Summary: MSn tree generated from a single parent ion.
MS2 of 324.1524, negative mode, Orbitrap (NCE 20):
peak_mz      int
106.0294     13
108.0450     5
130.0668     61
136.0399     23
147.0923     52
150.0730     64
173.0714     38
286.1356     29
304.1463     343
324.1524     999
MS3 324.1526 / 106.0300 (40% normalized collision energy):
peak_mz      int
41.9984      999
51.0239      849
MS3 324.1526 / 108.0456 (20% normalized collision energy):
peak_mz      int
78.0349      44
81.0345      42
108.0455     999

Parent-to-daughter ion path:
C16H20F2N3O2-, minus C10H14F2N2O gives C6H6NO-
1. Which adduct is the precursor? [M-H]-
2. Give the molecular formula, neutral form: C16H21F2N3O2
3. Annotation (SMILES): O=C(Nc1cnc2c(c1)CCCC2)N1CCC(F)(F)C(CO)C1
